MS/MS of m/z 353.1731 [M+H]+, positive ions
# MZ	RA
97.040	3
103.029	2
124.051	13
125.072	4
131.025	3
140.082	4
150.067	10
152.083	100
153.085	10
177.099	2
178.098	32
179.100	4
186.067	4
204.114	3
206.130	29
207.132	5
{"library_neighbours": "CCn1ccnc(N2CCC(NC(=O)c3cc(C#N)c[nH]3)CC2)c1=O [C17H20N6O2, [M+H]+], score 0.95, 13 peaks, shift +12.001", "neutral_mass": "352.1648", "formula": "C18H20N6O2", "fragments": "206.130 C11H16N3O+, 178.098 C9H12N3O+, 152.083 C7H10N3O+, 150.067 C7H8N3O+, 124.051 C5H6N3O+", "smiles": "CCn1ccnc(N2CCC(NC(=O)c3ccc(C#N)cn3)CC2)c1=O", "name": "5-cyano-N-[1-(4-ethyl-3-oxo-3,4-dihydropyrazin-2-yl)piperidin-4-yl]pyridine-2-carboxamide", "instrument": "Bruker timsTOF Pro 2", "collision_energy": "40 eV", "ccs": "190.9"}
